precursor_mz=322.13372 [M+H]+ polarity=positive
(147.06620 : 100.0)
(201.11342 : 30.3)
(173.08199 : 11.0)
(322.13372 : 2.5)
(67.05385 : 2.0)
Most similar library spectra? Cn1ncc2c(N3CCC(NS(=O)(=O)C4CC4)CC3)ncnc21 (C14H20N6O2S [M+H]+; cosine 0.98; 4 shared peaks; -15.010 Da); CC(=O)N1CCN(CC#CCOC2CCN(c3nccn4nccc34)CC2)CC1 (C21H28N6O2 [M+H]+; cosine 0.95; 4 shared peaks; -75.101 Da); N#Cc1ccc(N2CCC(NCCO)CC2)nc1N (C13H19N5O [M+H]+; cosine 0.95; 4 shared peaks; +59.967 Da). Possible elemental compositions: C14H19N5O2S (+1.5 ppm), C13H21ClFN3O3 (+2.8 ppm), C12H21FN3O4P (+3.3 ppm), C19H16FN3O (-4.0 ppm), C11H18ClF2N7 (-4.9 ppm); 22 CHNOPSFCl formulas within 5 ppm. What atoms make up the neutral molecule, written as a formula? C14H19N5O2S. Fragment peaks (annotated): 201.11342 C11H13N4+, 173.08199 C9H9N4+, 147.06620 C7H7N4+. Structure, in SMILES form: O=S(=O)(NC1CCN(c2nccn3nccc23)CC1)C1CC1. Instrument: Orbitrap ID-X. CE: NCE 45.
